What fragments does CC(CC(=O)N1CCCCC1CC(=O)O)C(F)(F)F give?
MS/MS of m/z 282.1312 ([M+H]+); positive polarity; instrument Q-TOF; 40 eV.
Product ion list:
84.0813 100
91.0359 18
139.0373 6
144.1026 7
CCS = 153.9
